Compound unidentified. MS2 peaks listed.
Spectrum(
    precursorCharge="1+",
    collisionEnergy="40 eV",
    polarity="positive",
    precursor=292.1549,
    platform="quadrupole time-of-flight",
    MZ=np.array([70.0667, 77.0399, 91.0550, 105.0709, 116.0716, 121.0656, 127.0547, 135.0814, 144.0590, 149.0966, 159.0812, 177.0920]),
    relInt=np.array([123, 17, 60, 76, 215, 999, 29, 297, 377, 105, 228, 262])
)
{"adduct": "[M+H]+", "neutral_mass": "291.1471", "precursor_ion": "C16H22NO4+", "fragments": "177.0920 C11H13O2+; 159.0812 C11H11O+; 144.0590 C10H8O+; 135.0814 C9H11O+; 121.0656 C8H9O+", "formula": "C16H21NO4", "rdbe": "7", "groups": "carboxylic acid; amide; methoxy; benzene ring; pyrrolidine", "smiles": "COc1ccc(CCCC(=O)N2CCCC2C(=O)O)cc1", "name": "1-[4-(4-methoxyphenyl)butanoyl]pyrrolidine-2-carboxylic acid"}
